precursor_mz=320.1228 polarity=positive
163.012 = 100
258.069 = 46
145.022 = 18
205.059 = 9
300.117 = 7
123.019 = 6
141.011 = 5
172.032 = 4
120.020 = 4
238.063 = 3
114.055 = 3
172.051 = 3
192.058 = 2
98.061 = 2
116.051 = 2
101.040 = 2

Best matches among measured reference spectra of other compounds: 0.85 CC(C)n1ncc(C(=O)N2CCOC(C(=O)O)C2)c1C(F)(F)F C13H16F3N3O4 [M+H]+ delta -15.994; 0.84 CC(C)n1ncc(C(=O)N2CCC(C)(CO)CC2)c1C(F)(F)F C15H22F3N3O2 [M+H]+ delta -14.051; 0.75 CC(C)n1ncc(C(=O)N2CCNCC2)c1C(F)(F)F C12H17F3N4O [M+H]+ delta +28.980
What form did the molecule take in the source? [M+H]+
Which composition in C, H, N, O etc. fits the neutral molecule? C13H16F3N3O3
Key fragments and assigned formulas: 258.069 C10H10F2N3O3+; 205.059 C8H8F3N2O+; 163.012 C5H2F3N2O+
Title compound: 1-[1-(propan-2-yl)-5-(trifluoromethyl)-1H-pyrazole-4-carbonyl]pyrrolidine-3-carboxylic acid
Connectivity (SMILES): CC(C)n1ncc(C(=O)N2CCC(C(=O)O)C2)c1C(F)(F)F
Instrument: Bruker timsTOF Pro 2
Energy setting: 40 eV
CCS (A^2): 168.8
